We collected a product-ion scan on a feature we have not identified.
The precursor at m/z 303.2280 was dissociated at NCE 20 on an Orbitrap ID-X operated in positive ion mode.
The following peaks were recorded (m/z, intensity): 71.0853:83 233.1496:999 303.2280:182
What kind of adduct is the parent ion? [M+H]+. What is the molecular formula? C15H30N2O4. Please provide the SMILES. CCOC(=O)N1CCN(CC(O)COC(C)(C)CC)CC1.
